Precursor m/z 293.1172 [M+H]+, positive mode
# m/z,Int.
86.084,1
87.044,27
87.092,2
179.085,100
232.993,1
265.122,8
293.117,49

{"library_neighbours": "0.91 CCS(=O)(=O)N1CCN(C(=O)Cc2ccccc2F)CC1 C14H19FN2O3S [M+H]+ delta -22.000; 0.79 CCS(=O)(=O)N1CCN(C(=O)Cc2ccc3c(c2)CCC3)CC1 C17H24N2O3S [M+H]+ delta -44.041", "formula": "C11H20N2O5S", "smiles": "CCS(=O)(=O)N1CCN(C(=O)C2COCCO2)CC1", "instrument": "Orbitrap ID-X", "collision_energy": "NCE 20"}
